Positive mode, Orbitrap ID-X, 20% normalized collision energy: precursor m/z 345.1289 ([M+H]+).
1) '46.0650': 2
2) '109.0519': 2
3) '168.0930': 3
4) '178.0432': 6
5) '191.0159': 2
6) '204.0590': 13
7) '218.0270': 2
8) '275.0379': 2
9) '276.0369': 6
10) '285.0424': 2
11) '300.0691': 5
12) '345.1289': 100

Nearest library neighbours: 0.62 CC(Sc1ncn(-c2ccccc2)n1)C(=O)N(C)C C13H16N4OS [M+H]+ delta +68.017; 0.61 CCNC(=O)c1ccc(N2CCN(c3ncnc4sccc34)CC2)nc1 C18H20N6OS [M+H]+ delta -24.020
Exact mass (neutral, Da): 344.1219
Neutral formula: C16H17FN6S
What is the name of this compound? 5-fluoro-2,4-dimethyl-6-(4-{thieno[2,3-d]pyrimidin-4-yl}piperazin-1-yl)pyrimidine
Candidate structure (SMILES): Cc1nc(C)c(F)c(N2CCN(c3ncnc4sccc34)CC2)n1
